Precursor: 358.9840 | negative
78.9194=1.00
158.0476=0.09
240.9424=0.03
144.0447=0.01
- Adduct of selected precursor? [M-H]-
- Best-fit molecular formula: C16H10BrFN2O2
- Proposed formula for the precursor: C16H9BrFN2O2-
- Give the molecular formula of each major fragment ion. 158.0476 C9H6N2O-, 78.9194 Br-
- Hallmark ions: 78.9194 = bromide
- What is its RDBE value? 12
- Title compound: 2-bromo-5-fluoro-N-(5-phenyl-1,2-oxazol-3-yl)benzamide
- Putative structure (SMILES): O=C(Nc1cc(-c2ccccc2)on1)c1cc(F)ccc1Br
- MS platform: Bruker timsTOF Pro 2
- CE: 40 eV
- Collision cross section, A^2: 175.5
